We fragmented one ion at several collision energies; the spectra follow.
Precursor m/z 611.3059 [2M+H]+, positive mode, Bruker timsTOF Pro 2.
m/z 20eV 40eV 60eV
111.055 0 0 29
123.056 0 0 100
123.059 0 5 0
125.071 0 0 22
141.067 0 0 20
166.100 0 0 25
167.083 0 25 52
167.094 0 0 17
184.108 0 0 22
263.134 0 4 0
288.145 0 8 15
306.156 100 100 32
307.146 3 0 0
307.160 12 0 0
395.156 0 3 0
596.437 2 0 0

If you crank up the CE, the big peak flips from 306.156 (C14H20N5O3+) to 123.056 (C6H7N2O+).
Assign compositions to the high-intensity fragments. 306.156 C14H20N5O3+; 288.145 C14H18N5O2+; 184.108 C8H14N3O2+; 167.083 C8H11N2O2+; 141.067 C6H9N2O2+; 125.071 C6H9N2O+; 123.056 C6H7N2O+; 111.055 C5H7N2O+. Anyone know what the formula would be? C14H19N5O3. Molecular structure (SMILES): CCc1cc(C(=O)NC2COCC2Oc2cnn(C)c2)[nH]n1.
